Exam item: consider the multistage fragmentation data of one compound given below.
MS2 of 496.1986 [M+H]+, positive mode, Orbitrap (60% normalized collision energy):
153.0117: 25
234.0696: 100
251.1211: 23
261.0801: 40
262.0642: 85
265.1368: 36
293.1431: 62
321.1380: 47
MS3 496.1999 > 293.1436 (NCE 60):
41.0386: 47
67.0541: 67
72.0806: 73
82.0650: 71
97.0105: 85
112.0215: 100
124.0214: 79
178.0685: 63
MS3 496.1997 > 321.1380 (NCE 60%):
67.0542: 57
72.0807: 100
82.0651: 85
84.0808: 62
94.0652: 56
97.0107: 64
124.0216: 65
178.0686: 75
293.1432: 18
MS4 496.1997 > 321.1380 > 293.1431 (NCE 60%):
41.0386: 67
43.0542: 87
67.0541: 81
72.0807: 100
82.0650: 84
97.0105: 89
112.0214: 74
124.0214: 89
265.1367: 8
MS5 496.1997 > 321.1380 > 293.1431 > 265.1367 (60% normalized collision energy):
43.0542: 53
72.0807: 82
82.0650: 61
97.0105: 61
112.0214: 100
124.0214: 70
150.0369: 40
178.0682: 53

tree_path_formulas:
C23H29F3N5O2S+ -(C9H8F3NO)-> C14H21N4OS+
C23H29F3N5O2S+ -(C8H8F3N)-> C15H21N4O2S+ -(CO)-> C14H21N4OS+ -(N2)-> C14H21N2OS+
What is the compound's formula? C23H28F3N5O2S. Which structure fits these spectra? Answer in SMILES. CCCNC(=O)C1CCCN(c2ccc(SCC(=O)NCc3ccc(C(F)(F)F)cc3)nn2)C1.
